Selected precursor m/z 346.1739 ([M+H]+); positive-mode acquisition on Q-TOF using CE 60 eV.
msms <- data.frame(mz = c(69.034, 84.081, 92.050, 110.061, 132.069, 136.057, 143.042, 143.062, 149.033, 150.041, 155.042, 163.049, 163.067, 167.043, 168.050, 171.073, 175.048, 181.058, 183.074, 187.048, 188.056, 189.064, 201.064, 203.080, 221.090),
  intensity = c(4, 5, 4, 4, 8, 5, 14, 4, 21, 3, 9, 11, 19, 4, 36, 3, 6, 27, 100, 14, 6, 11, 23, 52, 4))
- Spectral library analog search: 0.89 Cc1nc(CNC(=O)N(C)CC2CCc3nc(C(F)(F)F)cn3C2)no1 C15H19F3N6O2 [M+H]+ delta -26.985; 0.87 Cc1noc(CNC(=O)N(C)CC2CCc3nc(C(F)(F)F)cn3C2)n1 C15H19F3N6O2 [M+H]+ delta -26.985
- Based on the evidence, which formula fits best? C16H22F3N3O2
- Peak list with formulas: 203.080 C9H10F3N2+, 201.064 C9H8F3N2+, 149.033 C5H4F3N2+
- Tentative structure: FC(F)(F)c1cn2c(n1)CCC(CN(C)C(=O)C1CCOC1C)C2
